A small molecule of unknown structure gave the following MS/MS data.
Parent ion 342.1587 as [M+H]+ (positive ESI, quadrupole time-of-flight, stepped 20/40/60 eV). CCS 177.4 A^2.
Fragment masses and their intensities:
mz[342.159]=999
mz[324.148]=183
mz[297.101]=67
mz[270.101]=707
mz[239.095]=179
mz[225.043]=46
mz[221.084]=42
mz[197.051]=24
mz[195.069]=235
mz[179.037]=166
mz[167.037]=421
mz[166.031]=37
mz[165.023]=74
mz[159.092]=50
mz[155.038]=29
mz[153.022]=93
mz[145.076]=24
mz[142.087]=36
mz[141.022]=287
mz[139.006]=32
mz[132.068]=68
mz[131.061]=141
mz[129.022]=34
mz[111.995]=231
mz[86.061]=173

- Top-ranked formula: C16H24ClN3O3
- Substructures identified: amide, aniline nitrogen, pyridine, morpholine, aryl chloride
- Assigned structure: c1cc(N2CC(COCC(=O)N(C)C)OC(C)(C)C2)ncc1Cl
